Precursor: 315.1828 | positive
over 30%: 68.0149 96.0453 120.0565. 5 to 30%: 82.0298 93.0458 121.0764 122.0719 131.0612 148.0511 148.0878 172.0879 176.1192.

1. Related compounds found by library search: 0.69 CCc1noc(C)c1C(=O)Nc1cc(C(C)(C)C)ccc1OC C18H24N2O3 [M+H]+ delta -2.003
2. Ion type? [M+H]+
3. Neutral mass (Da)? 314.1743
4. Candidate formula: C17H22N4O2
5. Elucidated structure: O=C(Nc1cccnc1N1CCCCC1)c1c(CC)noc1C
6. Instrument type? Bruker timsTOF Pro 2
7. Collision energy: 60 eV
8. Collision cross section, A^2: 177.8
